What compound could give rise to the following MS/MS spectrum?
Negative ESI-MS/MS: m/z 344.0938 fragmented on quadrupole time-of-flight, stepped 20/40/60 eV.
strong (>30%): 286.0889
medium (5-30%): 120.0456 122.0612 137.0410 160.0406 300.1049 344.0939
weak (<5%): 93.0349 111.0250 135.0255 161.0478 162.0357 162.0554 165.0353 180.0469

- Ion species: [M-H]-
- Molecular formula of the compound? C18H16FNO5
- Proposed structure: O=C(O)COc1cccc(CNC(=O)C2Cc3cccc(F)c3O2)c1
- What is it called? 2-(3-{[(7-fluoro-2,3-dihydro-1-benzofuran-2-yl)formamido]methyl}phenoxy)acetic acid
